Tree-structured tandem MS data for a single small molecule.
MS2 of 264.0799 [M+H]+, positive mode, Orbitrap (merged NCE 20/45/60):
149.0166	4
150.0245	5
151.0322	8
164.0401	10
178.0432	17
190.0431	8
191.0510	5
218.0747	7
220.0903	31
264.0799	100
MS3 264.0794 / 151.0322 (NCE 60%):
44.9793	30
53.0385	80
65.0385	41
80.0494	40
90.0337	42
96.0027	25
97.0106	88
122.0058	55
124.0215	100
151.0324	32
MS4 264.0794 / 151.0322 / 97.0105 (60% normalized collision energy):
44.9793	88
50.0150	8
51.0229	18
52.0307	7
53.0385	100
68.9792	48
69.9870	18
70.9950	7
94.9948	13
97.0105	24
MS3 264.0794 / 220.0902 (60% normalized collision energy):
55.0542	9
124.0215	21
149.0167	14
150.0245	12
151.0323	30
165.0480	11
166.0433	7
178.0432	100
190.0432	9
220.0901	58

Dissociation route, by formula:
C12H14N3O2S+, minus C5H7NO2 gives C7H7N2S+, minus C2H2N2 gives C5H5S+
C12H14N3O2S+, minus CO2 gives C11H14N3S+
FORMULA: C12H13N3O2S
SMILES: Cc1cc2c(N3CCCC3C(=O)O)ncnc2s1
